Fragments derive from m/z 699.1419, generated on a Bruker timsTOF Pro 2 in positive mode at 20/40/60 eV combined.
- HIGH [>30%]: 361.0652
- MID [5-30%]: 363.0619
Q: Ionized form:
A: [2M+Na]+
Q: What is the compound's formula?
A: C15H18N2O3S2
Q: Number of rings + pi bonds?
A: 8
